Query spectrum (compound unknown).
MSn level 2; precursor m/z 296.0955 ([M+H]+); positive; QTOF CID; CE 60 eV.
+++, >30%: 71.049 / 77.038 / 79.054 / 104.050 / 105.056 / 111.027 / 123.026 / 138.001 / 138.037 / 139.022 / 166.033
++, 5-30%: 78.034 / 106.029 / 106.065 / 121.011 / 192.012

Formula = C14H17NO4S
Name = methyl 2-(oxolane-2-amido)-4H,5H,6H-cyclopenta[b]thiophene-3-carboxylate
Smiles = COC(=O)c1c(NC(=O)C2CCCO2)sc2c1CCC2
